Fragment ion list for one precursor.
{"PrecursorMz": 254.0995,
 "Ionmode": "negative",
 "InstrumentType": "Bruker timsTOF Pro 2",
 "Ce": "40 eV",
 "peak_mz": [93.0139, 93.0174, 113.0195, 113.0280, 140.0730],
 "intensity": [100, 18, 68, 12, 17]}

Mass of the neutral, [M-H]- basis: 254.0995 + 1.0073 = 255.1068 Da
Entry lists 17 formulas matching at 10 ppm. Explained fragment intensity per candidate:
C13H15F2NO2 -1.2 ppm, 100%
C6H15F2N7S -3.9 ppm, 53%
C8H18FN3O3S +5.8 ppm, 53%
C9H11F2N7 +9.3 ppm, 84%
C13H18FNOS -9.9 ppm, 61%
No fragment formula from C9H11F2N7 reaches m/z 140.0730, yet C13H15F2NO2 explains it as C7H10NO2-.
Selected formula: C13H15F2NO2 (error -1.2 ppm, RDBE 6).
How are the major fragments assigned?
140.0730 C7H10NO2-, loss of C6H4F2
113.0195 C6H3F2-, loss of C7H11NO2
93.0139 C6H2F-, loss of C7H12FNO2
Substructure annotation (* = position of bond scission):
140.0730 *C(C)N1CCC(C(=O)O)C1
113.0195 *c1cc(F)ccc1F
The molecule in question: 1-[1-(2,5-difluorophenyl)ethyl]pyrrolidine-3-carboxylic acid (C13H15F2NO2), SMILES CC(c1cc(F)ccc1F)N1CCC(C(=O)O)C1.
